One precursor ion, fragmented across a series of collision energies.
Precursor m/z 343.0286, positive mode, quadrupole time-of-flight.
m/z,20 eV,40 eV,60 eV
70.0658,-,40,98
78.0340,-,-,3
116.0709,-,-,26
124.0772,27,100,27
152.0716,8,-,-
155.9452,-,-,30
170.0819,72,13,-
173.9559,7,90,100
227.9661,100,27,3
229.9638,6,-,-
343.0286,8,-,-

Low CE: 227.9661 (C8H7BrNO2+) most intense. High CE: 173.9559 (C5H5BrNO+) most intense.
1. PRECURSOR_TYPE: [M+H]+
2. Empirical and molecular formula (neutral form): C13H15BrN2O4
3. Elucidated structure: C(=O)(CCn1cc(Br)ccc1=O)N1CCCC1C(=O)O
4. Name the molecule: (2R)-1-[3-(5-bromo-2-oxo-1,2-dihydropyridin-1-yl)propanoyl]pyrrolidine-2-carboxylic acid
